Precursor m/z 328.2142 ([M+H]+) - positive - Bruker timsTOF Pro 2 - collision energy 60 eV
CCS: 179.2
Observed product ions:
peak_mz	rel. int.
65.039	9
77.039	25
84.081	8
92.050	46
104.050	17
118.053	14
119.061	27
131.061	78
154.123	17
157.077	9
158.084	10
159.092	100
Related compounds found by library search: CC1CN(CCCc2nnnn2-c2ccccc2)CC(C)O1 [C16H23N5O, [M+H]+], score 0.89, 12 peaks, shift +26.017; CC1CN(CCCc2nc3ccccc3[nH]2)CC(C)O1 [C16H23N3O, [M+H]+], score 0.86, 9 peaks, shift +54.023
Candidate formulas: C16H30N3O2P (-2.0 ppm), C17H30ClN3O (-2.5 ppm), C18H25N5O (+3.1 ppm), C13H31FN3O3P (-5.4 ppm); 16 CHNOPSFCl formulas within 10 ppm
What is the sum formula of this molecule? C18H25N5O
Determine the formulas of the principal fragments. 154.123 C9H16NO+; 92.050 C6H6N+; 84.081 C5H10N+; 77.039 C6H5+; 65.039 C5H5+
Elucidated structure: c1ccc(-n2nnnc2CCCN2CCOC3CCCCC32)cc1
